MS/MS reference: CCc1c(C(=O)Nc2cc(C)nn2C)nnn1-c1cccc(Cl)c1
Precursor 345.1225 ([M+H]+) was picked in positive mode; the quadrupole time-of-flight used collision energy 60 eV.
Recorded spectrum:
strong (>30%): 110.0715 110.9999 138.0666 143.0734 166.0421
medium (5-30%): 75.0233 95.0606 112.0872 130.0657 131.0709 138.0109 151.0185 163.0189 164.0261 224.1051
CCS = 189.2
